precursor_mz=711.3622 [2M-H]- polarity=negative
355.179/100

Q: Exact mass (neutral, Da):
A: 356.1848
Q: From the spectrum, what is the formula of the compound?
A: C19H24N4O3
Q: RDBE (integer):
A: 10
Q: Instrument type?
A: Bruker timsTOF Pro 2
Q: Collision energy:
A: 40 eV
Q: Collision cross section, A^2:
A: 255.7
